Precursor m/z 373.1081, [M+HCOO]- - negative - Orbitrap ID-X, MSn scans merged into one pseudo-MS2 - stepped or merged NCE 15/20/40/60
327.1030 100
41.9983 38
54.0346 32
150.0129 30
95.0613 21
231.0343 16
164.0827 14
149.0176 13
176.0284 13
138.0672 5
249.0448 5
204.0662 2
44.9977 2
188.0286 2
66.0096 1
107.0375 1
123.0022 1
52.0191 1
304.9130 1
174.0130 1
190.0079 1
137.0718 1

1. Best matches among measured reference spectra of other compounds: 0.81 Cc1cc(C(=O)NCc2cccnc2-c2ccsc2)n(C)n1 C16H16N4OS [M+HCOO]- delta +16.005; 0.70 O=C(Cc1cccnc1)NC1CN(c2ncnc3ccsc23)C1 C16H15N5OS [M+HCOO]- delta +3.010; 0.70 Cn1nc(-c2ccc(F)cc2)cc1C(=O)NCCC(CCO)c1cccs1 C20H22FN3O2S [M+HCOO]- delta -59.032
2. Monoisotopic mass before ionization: 328.1106
3. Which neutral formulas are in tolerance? C22H16O3 (-0.1 ppm), C9H19Cl2FN8 (+1.6 ppm), C15H16N6OS (-2.2 ppm); 35 CHNOPSFCl formulas within 5 ppm
4. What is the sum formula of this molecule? C15H16N6OS
5. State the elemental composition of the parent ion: C16H17N6O3S-
6. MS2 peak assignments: 327.1030 C15H15N6OS-; 54.0346 C3H4N-; 41.9983 CNO-
7. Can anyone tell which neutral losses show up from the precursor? CH2O2 (formic acid from the adduct) to 327.1030
8. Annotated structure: Cc1cc(C(=O)NC2CN(c3ncnc4ccsc34)C2)n(C)n1
